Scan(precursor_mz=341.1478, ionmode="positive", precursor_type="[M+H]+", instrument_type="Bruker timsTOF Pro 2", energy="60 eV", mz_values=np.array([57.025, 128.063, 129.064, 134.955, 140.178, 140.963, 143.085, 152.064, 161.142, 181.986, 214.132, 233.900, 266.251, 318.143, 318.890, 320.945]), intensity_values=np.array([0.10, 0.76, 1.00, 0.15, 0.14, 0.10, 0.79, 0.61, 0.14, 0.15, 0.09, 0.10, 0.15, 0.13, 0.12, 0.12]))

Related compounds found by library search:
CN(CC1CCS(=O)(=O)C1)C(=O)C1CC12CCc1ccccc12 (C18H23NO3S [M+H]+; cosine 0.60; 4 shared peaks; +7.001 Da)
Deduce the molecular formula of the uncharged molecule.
C17H19F3N2O2
Product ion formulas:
143.085 C11H11+
Count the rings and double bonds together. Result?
8
Putative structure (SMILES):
O=C(CCNCC(F)(F)F)NC(c1cc2ccccc2o1)C1CC1
Molecule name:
N-[(1-benzofuran-2-yl)(cyclopropyl)methyl]-3-[(2,2,2-trifluoroethyl)amino]propanamide
